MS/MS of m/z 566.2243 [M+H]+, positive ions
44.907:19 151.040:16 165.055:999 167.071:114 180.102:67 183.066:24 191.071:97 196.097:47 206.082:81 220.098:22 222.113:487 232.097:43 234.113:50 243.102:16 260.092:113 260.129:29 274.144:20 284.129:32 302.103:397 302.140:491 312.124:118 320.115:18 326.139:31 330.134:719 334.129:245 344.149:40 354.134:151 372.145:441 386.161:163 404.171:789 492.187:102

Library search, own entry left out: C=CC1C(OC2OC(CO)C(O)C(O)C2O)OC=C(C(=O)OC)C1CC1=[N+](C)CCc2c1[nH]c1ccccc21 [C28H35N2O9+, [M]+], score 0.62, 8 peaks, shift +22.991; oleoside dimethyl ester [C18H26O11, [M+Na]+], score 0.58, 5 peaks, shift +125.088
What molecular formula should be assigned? C27H35NO12
Precursor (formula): C27H36NO12+
Classify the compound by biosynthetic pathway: Alkaloids > Tyrosine alkaloids
Structural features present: ester, amide, phenol, alcohol, methoxy, glycoside, benzene ring
Putative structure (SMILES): C=CC1C(OC2OC(CO)C(O)C(O)C2O)OC=C(C(=O)OC)C1CC1c2cc(O)c(O)cc2CCN1C(C)=O
Library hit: Ipecoside
Which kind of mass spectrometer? Orbitrap ID-X
CE: 20% (normalized)
